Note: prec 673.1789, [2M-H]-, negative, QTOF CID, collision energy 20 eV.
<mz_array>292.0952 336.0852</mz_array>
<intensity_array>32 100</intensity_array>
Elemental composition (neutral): C17H14F3NO3
Assign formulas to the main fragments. 336.0852 C17H13F3NO3-, 292.0952 C16H13F3NO-
Suggested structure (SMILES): O=C(c1ccc2ccccc2c1)N1CCC(C(=O)O)(C(F)(F)F)C1
Identify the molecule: 1-(naphthalene-2-carbonyl)-3-(trifluoromethyl)pyrrolidine-3-carboxylic acid
